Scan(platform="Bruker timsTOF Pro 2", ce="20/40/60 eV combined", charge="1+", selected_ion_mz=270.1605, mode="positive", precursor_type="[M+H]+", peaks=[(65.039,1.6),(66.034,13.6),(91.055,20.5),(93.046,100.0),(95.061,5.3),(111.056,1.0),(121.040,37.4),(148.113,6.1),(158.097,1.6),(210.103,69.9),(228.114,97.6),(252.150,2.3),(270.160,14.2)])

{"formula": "C16H19N3O", "smiles": "c1(C)cnc(C(=O)N(c2ccccc2C)C(C)C)cn1"}
